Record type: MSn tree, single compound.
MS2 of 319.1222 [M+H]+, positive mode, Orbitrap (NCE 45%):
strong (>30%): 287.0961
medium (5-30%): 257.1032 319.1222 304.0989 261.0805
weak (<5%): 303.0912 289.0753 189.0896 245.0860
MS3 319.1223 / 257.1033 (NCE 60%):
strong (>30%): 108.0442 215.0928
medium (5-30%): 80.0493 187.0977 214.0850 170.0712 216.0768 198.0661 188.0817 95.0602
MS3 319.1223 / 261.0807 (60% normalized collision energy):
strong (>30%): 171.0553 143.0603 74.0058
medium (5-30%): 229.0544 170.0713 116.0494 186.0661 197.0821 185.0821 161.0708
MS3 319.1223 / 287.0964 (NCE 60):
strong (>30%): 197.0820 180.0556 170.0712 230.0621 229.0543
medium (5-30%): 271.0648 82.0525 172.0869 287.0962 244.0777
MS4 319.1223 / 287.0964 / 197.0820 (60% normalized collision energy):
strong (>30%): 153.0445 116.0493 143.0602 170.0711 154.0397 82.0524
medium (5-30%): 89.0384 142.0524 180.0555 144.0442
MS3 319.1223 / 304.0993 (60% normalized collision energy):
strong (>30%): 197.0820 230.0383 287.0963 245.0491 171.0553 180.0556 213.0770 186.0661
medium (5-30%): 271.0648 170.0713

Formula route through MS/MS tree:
C15H19N4O2S+, minus C2H6S gives C13H13N4O2+
C15H19N4O2S+, minus C3H6O gives C12H13N4OS+
C15H19N4O2S+, minus CH4O gives C14H15N4OS+, minus C3H6OS gives C11H9N4+
C15H19N4O2S+, minus CH3 gives C14H16N4O2S+
1. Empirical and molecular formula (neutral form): C15H18N4O2S
2. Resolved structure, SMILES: COc1ccc(NC(C)=O)cc1Nc1nc(SC)ncc1C
